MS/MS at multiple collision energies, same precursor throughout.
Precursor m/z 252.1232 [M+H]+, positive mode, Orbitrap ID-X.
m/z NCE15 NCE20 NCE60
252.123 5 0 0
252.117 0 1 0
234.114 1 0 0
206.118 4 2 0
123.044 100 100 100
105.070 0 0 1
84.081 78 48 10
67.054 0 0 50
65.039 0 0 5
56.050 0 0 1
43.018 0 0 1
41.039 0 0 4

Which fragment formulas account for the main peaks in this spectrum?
123.044 C7H7O2+; 84.081 C5H10N+; 67.054 C5H7+
Molecular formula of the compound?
C13H17NO4
Enter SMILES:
Cc1cc(C(=O)N(C2CC2)C(C)C(=O)O)oc1C
